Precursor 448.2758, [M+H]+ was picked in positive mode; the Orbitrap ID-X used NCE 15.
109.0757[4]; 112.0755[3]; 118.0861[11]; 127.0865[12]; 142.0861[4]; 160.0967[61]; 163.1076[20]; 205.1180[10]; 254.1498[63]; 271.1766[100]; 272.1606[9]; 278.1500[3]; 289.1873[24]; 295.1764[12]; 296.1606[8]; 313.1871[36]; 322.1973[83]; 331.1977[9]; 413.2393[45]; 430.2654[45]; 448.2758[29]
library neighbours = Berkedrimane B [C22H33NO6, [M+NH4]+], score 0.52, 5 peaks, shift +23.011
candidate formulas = C22H42ClN3O2S (-0.2 ppm), C13H38N9O6P (+0.6 ppm), C17H39F2N5O4S (-1.2 ppm), C19H37N5O7 (-1.7 ppm), C23H34F5N3 (+2.8 ppm); 38 CHNOPSFCl formulas within 5 ppm
formula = C19H37N5O7
rdbe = 4
class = Organooxygen compounds / Carbohydrates and carbohydrate conjugates
np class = Carbohydrates; Polyols
name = sisomicin
smiles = C(N)C1=CCC(N)C(OC2C(N)CC(N)C(OC3OCC(C)(O)C(NC)C3O)C2O)O1
reported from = Micromonospora inyonensis
